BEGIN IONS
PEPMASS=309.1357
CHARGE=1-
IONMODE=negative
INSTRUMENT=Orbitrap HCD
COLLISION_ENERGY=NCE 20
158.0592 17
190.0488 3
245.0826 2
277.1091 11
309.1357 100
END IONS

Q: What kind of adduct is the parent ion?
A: [M-H]-
Q: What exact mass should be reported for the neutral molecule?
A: 310.1430
Q: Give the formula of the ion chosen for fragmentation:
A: C17H17N4O2-
Q: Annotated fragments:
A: 277.1091 C16H13N4O-; 158.0592 C8H6N4-
Q: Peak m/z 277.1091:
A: C16H13N4O-
Q: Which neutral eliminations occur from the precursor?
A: CH4O (methanol) to 277.1091
Q: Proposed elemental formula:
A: C17H18N4O2
Q: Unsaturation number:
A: 11
Q: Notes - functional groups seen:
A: methoxy; benzene ring; pyridine; pyrimidine
Q: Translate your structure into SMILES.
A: COc1ccccc1C(CNc1ncnc2cnccc12)OC
